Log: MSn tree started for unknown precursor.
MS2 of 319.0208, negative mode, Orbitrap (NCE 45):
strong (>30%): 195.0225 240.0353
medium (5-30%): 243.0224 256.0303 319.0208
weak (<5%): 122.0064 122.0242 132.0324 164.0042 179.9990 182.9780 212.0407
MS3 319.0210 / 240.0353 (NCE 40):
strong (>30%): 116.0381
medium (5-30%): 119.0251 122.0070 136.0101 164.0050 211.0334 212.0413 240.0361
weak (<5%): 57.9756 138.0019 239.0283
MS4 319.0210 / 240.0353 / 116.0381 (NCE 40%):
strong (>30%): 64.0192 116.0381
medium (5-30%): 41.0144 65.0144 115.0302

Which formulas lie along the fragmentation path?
C14H11N2O3S2-, minus CH3O2S gives C13H8N2OS-
Precursor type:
[M-H]-
Formula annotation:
C14H12N2O3S2
Any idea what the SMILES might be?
O=S(C)(=O)c1ccc(Nc2nc(-c3ccoc3)cs2)cc1
